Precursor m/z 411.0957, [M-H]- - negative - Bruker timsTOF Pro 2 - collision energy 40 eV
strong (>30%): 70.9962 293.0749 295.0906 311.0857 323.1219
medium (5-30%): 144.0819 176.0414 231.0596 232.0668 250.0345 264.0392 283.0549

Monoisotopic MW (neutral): 412.1028. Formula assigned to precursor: C20H19N4O2S2-. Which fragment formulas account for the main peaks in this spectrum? 311.0857 C17H15N2O2S-; 295.0906 C17H15N2OS-; 293.0749 C17H13N2OS-; 283.0549 C15H11N2O2S-; 232.0668 C12H12N2OS-; 231.0596 C12H11N2OS-; 176.0414 C9H8N2S-. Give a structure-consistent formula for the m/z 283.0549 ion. C15H11N2O2S-. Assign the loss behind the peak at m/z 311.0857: C3H4N2S. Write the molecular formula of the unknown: C20H20N4O2S2. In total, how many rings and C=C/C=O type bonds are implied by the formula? 13. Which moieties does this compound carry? amide, benzene ring, thiophene. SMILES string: Cc1nnsc1C(=O)Nc1sc2c(c1C(=O)NCc1ccccc1)CCCC2.
